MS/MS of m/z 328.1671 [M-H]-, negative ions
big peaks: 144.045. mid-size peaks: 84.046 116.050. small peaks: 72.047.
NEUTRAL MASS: 329.1739
FORMULA: C18H23N3O3
FRAGMENTS: 144.045 C9H6NO-, 116.050 C8H6N-, 84.046 C4H6NO-
SMILES: CN(CCN1CCCC1=O)C(=O)CC1CC(=O)Nc2ccccc21
NAME: N-methyl-2-(2-oxo-1,2,3,4-tetrahydroquinolin-4-yl)-N-[2-(2-oxopyrrolidin-1-yl)ethyl]acetamide
INSTRUMENT: Bruker timsTOF Pro 2
COLLISION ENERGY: 60 eV
CCS: 176.4
